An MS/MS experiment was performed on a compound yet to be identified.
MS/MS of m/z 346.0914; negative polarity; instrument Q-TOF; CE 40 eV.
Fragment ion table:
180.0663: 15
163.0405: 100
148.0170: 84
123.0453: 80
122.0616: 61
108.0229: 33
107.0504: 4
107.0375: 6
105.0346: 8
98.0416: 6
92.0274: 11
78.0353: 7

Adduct [M-H]- -> M = 346.0914 + 1.0073 = 347.0987 Da
Filtering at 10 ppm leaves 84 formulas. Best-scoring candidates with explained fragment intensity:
C8H16F3N7O3S -0.2 ppm, 100%
C10H14FN7O6 -0.8 ppm, 100%
C18H18FNO3S -1.3 ppm, 100%
C15H16F3NO5 +1.8 ppm, 100%
C13H18F5NO2S +2.4 ppm, 100%
The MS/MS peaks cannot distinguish C15H16F3NO5 from C10H14FN7O6. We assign C15H16F3NO5 (+1.8 ppm error, RDBE 7).
Identify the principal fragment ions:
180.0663 C9H10NO3-, loss of C6H5F3O2
163.0405 C9H7O3-, loss of C6H8F3NO2
123.0453 C7H7O2-, loss of C8H8F3NO3
122.0616 C7H8NO-, loss of C8H7F3O4
107.0375 C6H5NO-, loss of C9H10F3O4
105.0346 C7H5O-, loss of C8H10F3NO4
78.0353 C5H4N-, loss of C10H11F3O5
Candidate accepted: c1c(OC)cccc1OCC(=O)N1CCC(C(=O)O)(C(F)(F)F)C1, C15H16F3NO5.
